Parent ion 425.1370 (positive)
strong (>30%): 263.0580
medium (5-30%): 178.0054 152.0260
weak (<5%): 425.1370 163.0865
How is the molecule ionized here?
[M+H]+
Neutral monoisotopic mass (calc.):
424.1302
Which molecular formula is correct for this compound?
C22H21ClN4O3
What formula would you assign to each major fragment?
263.0580 C13H12ClN2O2+, 178.0054 C9H5ClNO+, 152.0260 C8H7ClN+
Any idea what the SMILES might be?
Cc1nn(CCNC(=O)c2c(-c3ccccc3Cl)noc2C)c(C)c1-c1ccco1
Instrument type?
Orbitrap ID-X
Energy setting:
NCE 30%
